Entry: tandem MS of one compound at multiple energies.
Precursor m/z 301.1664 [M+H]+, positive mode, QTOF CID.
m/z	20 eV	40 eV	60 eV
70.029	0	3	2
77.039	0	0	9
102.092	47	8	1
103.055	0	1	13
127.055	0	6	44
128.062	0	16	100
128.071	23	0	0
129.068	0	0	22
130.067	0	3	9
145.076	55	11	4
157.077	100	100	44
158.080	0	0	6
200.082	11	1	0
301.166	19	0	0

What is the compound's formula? C16H20N4O2. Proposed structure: CC1CN(C(=O)NCc2ccc(-c3ccn[nH]3)cc2)CCO1.
